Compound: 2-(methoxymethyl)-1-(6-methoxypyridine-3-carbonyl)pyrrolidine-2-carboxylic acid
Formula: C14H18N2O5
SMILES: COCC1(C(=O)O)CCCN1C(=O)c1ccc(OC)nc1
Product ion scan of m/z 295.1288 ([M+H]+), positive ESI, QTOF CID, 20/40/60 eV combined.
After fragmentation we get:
#	mz	RA	label
1	78.0339	5	C5H4N+
2	80.0498	5	C5H6N+
3	82.0652	4	C5H8N+
4	93.0212	5	C5H3NO+
5	95.0131	13	C5H3O2+
6	106.0291	3	C6H4NO+
7	108.0447	15	C6H6NO+
8	109.0518	12	C6H7NO+
9	114.0916	23	C6H12NO+
10	122.0239	3	C6H4NO2+
11	136.0396	100	C7H6NO2+
12	138.0555	9	C7H8NO2+
13	154.0496	3	C7H8NO3+
14	187.0869	14	C11H11N2O+
15	219.1129	3	C12H15N2O2+
16	249.1238	3	C13H17N2O3+
17	251.1392	5	C13H19N2O3+
18	263.1026	9	C13H15N2O4+
19	267.1348	4	C13H19N2O4+
20	295.1291	71	C14H19N2O5+
Ion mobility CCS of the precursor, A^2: 166.2
